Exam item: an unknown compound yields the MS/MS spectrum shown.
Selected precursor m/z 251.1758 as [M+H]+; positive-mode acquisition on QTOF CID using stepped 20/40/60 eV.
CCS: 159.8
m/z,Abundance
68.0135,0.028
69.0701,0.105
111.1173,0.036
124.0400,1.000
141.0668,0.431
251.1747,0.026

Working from [M+H]+: M = 251.1758 - 1.0073 = 250.1685 Da.
7 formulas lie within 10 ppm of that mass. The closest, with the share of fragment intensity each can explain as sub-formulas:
C14H22N2O2 +1.6 ppm, 100%
C11H23FN2O3 -3.0 ppm, 9%
C9H23ClN6 +5.0 ppm, 98%
C12H27O3P -5.0 ppm, 9%
The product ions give C14H22N2O2 and C9H23ClN6 the same support; formula: C14H22N2O2 (+1.6 ppm, RDBE 5).
Major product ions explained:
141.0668 C6H9N2O2+, loss of C8H14
124.0400 C6H6NO2+, loss of C8H17N
111.1173 C8H15+, loss of C6H8N2O2
69.0701 C5H9+, loss of C9H14N2O2
Which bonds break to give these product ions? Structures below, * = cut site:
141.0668 *NC(=O)c1ncoc1CC
124.0400 *C(=O)c1ncoc1CC
111.1173 *C1CCCC(C)CC1
Verdict: CCc1ocnc1C(=O)NC1CCCC(C)CC1 (formula C14H22N2O2).
